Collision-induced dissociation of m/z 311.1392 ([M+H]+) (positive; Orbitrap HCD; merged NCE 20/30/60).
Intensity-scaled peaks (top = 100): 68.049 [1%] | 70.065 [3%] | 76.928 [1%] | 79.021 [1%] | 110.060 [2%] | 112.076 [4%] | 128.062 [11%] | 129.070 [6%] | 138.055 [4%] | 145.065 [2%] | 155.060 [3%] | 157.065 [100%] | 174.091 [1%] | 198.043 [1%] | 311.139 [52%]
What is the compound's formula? C18H18N2O3
What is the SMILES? Cc1noc(C)c1CC(=O)NCc1ccc(-c2ccoc2)cc1
